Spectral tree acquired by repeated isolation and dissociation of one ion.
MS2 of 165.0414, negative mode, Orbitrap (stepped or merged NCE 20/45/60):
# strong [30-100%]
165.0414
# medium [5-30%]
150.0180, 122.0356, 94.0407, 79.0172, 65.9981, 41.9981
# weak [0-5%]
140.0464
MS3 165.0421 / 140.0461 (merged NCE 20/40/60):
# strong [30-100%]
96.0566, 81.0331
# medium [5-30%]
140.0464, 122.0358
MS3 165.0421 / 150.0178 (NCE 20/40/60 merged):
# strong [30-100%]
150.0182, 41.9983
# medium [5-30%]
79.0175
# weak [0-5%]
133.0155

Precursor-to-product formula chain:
C6H5N4O2-, minus CH3 gives C5H2N4O2-
adduct	[M-H]-
formula	C6H6N4O2
class	Organoheterocyclic compounds > Imidazopyrimidines > Purines and purine derivatives
np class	Alkaloids > Pseudoalkaloids > Purine alkaloids
name	3-Methylxanthine
smiles	Cn1c(=O)[nH]c(=O)c2[nH]cnc21
reported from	Symplegma rubra
